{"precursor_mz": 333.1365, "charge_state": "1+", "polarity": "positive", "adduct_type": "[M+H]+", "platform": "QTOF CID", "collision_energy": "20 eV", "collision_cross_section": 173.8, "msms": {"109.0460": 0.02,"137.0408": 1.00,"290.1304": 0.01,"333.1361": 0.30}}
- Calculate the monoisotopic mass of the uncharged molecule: 332.1285
- Formula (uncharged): C16H17FN4O3
- Please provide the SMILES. C12(c3nnc(N)o3)COCC1CN(C(=O)c1ccc(F)cc1C)C2
